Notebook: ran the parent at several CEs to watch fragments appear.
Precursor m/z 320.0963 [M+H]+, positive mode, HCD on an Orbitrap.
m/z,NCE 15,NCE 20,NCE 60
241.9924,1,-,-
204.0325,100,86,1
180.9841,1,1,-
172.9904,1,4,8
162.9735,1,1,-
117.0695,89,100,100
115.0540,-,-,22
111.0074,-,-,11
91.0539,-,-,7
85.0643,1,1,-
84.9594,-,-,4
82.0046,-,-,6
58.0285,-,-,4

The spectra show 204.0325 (C7H10NO4S+) as the strongest signal at low energy, with 117.0695 (C9H9+) taking its place at high energy.
- Fragmentation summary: 204.0325 C7H10NO4S+; 117.0695 C9H9+; 115.0540 C9H7+
- MolecularFormula: C16H17NO4S
- Structure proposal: c1cccc2c1CCC2N(C)C(=O)c1ccc(S(C)(=O)=O)o1
